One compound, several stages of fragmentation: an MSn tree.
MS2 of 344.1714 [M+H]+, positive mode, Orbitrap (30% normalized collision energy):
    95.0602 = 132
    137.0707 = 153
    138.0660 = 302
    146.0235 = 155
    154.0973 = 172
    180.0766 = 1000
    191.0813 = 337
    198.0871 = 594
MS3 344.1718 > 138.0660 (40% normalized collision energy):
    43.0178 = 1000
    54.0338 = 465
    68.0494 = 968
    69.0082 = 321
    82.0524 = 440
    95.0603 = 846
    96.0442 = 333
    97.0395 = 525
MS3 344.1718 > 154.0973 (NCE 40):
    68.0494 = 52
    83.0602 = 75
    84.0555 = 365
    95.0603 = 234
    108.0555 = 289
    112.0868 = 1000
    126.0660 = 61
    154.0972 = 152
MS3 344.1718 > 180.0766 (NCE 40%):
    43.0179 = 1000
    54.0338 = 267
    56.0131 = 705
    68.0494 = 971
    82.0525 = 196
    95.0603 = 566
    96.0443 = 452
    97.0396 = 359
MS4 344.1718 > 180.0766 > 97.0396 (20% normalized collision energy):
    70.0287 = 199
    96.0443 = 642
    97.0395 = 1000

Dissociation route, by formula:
C17H22N5O3+ -(C11H14N2O2)-> C6H8N3O+
C17H22N5O3+ -(C10H10N2O2)-> C7H12N3O+
C17H22N5O3+ -(C9H12N2O)-> C8H10N3O2+ -(C4H5NO)-> C4H5N2O+
Formula: C17H21N5O3
Smiles: Cc1nc(C2CCN(C(=O)Nc3ccc(C(=O)N(C)C)cc3)C2)no1
